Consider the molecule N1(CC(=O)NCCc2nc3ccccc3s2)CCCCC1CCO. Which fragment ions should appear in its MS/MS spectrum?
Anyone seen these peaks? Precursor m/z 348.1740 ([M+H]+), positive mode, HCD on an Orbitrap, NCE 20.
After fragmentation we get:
98.096:16[C6H12N+] 105.069:10[C8H9+] 142.122:53[C8H16NO+] 162.037:8[C9H8NS+] 170.117:12[C9H16NO2+] 173.132:5 179.064:21[C9H11N2S+] 187.144:57[C9H19N2O2+] 348.175:100[C18H26N3O2S+]
